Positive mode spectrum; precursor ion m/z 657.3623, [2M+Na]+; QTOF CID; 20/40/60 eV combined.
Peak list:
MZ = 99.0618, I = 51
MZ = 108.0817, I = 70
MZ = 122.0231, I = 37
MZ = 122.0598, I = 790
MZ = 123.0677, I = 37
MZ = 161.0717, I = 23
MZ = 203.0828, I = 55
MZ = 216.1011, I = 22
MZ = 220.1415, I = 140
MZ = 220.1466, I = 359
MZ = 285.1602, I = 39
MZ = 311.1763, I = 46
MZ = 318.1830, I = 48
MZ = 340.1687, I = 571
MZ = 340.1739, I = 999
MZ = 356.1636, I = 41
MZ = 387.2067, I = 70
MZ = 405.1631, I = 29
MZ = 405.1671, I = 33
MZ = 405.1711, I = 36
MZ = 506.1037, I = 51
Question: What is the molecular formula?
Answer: C16H23N5O2
Question: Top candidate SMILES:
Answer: CCc1nc(CN2CCN(C(=O)c3ccc(C)n3C)CC2)no1
Question: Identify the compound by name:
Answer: 1-(1,5-dimethyl-1H-pyrrole-2-carbonyl)-4-[(5-ethyl-1,2,4-oxadiazol-3-yl)methyl]piperazine
